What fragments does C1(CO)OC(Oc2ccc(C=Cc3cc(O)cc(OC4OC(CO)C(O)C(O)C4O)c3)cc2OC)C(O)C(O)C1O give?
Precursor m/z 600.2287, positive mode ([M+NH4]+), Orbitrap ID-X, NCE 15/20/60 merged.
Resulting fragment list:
69.034 4
85.028 11
97.029 3
107.049 10
121.065 3
123.045 4
127.039 2
135.045 19
137.060 3
145.049 8
149.060 6
163.060 4
181.066 8
199.076 21
209.061 3
213.093 3
227.072 10
259.097 100
325.109 2
421.150 41
